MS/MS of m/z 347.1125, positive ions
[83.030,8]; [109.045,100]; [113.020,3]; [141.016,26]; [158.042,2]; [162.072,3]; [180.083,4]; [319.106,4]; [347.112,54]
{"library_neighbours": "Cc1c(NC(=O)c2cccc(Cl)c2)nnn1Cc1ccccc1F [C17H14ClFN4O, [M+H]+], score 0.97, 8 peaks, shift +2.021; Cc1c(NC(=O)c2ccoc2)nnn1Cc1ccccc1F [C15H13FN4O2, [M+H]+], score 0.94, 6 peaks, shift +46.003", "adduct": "[M+H]+", "candidate_formulas": "C14H15ClN8O (-1.5 ppm), C12H24Cl2N2O5 (-2.9 ppm), C17H13F3N4O (+3.1 ppm), C11H23O10P (+6.8 ppm), C9H23N4O6PS (-6.8 ppm); 91 CHNOPSFCl formulas within 10 ppm", "formula": "C17H13F3N4O", "precursor_ion": "C17H14F3N4O+", "fragments": "141.016 C7H3F2O+, 113.020 C6H3F2+, 109.045 C7H6F+", "smiles": "Cc1c(NC(=O)c2ccc(F)cc2F)nnn1Cc1ccccc1F", "instrument": "Bruker timsTOF Pro 2", "collision_energy": "20/40/60 eV combined", "ccs": "175.8"}
